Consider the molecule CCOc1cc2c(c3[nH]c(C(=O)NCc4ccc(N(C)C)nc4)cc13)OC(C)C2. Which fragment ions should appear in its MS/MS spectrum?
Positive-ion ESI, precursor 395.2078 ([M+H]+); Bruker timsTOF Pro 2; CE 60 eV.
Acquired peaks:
135.093; 100.0 C8H11N2+ | 152.119; 23.0 C8H14N3+ | 94.066; 20.9 C6H8N+ | 93.058; 14.3 C6H7N+ | 106.066; 7.3 C7H8N+ | 107.074; 6.5 | 187.063; 5.7 | 108.081; 5.4
